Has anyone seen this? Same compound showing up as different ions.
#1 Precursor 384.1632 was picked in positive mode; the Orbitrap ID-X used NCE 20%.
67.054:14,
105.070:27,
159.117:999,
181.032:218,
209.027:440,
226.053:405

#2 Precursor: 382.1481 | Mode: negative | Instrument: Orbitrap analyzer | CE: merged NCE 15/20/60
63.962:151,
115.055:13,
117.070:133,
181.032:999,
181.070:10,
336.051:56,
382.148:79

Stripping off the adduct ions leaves 383.1559 from 384.1632 as [M+H]+; 383.1554 from 382.1481 as [M-H]-.
{"formula": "C22H25NO3S", "fragments": "from the [M+H]+ precursor, 226.053 C10H12NO3S+, 209.027 C10H9O3S+, 181.032 C9H9O2S+, 159.117 C12H15+", "smiles": "Cc1cccc(C2(NC(=O)C3CCS(=O)(=O)c4ccccc43)CCCC2)c1"}
